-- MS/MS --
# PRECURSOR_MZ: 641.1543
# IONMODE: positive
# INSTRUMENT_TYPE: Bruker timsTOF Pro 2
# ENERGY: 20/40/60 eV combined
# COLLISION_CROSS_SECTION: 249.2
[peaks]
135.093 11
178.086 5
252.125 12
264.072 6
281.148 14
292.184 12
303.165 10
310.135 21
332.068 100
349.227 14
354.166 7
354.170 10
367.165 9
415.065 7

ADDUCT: [2M+Na]+
PRECURSOR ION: C30H26F4N2NaO8+
FORMULA: C15H13F2NO4
GROUPS: carboxylic acid, amide, benzene ring, furan, aryl fluoride
SMILES: CCc1ccc(C(=O)NC(C(=O)O)c2ccc(F)c(F)c2)o1
